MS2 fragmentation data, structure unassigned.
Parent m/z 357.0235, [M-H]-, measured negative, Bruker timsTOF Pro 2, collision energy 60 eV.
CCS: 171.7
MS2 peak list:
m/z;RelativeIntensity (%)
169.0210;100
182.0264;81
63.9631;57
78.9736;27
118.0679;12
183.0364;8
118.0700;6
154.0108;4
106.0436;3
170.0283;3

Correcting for [M-H]-, the parent compound comes out at 357.0235 + 1.0073 = 358.0308 Da.
Mass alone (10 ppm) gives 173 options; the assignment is C15H16Cl2N2O2S, error -0.5 ppm, RDBE 8.
Which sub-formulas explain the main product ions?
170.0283 C7H8NO2S-, loss of C8H7Cl2N
118.0679 C8H8N-, loss of C7H7Cl2NO2S
78.9736 HNO2S-, loss of C15H14Cl2N
63.9631 O2S-, loss of C15H15Cl2N2
The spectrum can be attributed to 4-(2-{[(2,6-dichlorophenyl)methyl]amino}ethyl)benzene-1-sulfonamide, C15H16Cl2N2O2S, c1ccc(Cl)c(CNCCc2ccc(S(N)(=O)=O)cc2)c1Cl.
